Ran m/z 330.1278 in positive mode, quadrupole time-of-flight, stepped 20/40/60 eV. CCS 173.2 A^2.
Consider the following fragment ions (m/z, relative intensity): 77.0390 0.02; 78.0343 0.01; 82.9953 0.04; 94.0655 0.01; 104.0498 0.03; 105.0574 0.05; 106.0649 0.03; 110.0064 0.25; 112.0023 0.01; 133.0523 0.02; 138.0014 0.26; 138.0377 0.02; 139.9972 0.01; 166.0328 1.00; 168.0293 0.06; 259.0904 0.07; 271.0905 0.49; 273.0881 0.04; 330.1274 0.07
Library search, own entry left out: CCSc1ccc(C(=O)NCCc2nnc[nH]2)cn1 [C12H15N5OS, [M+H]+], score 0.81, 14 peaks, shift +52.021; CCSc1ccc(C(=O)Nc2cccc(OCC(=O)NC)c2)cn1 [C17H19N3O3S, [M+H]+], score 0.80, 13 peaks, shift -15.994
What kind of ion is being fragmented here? [M+H]+
Formula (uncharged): C17H19N3O2S
Structure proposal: CCSc1ccc(C(=O)Nc2ccc(CNC(C)=O)cc2)cn1
